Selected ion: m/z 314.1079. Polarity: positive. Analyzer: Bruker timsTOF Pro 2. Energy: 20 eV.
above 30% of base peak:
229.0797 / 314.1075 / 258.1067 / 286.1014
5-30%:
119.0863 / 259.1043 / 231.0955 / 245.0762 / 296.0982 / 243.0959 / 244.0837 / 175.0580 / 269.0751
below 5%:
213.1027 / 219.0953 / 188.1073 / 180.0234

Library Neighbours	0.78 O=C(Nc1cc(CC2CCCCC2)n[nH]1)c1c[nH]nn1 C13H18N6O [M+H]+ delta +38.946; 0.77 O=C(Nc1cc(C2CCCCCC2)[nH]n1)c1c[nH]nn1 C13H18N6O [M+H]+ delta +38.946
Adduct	[M+H]+
Formula	C15H15N5OS
Precursor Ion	C15H16N5OS+
Fragments	296.0982 C15H14N5S+, 245.0762 C13H13N2OS+, 229.0797 C13H13N2S+, 119.0863 C9H11+
Neutral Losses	H2O (water) to 296.0982
Groups	amide; benzene ring; thiazole
Smiles	Cc1ccc(Cc2cnc(NC(=O)c3c[nH]nn3)s2)cc1C
Name	N-{5-[(3,4-dimethylphenyl)methyl]-1,3-thiazol-2-yl}-1H-1,2,3-triazole-4-carboxamide
